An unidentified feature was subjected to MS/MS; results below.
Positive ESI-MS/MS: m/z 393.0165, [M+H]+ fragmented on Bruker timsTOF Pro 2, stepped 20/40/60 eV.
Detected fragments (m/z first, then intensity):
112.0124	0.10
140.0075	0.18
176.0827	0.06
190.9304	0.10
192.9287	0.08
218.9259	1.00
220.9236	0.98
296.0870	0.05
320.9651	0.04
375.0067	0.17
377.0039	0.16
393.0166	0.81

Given [M+H]+, one obtains M = 393.0165 - 1.0073 = 392.0092 Da.
Elemental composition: C16H11BrF2N4O, +2.0 ppm, RDBE 12.
Observed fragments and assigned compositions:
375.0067 C16H10BrF2N4+, loss of water (H2O)
296.0870 C16H10F2N4+, loss of BrH2O
218.9259 C7H2BrF2O+, loss of C9H10N4
190.9304 C6H2BrF2+, loss of C10H10N4O
112.0124 C6H2F2+, loss of C10H10BrN4O
Bond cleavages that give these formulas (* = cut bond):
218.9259 *C(=O)c1c(F)cc(Br)cc1F
190.9304 *c1c(F)cc(Br)cc1F
112.0124 *c1cc(F)c(*)c(F)c1
The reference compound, Cc1nc(NC(=O)c2c(F)cc(Br)cc2F)n(-c2ccccc2)n1, has the formula C16H11BrF2N4O.
